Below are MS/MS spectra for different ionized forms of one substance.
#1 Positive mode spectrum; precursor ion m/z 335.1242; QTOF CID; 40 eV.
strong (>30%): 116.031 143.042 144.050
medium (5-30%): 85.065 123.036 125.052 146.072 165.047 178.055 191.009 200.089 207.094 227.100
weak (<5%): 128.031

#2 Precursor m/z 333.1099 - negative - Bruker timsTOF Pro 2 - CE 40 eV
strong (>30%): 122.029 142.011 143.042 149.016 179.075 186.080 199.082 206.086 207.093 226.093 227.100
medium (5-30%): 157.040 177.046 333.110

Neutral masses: 334.1169 from 335.1242 as [M+H]+, 334.1172 from 333.1099 as [M-H]-.
FORMULA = C14H20F2N2O3S
FRAGMENTS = from the [M+H]+ precursor, 227.100 C11H13F2N2O+; 200.089 C10H12F2NO+; 191.009 C6H5F2N2OS+; 143.042 C6H5F2N2+; 85.065 C5H9O+
SMILES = C(=O)(CCCC)Nc1cc(NS(=O)(=O)CCC)c(F)cc1F
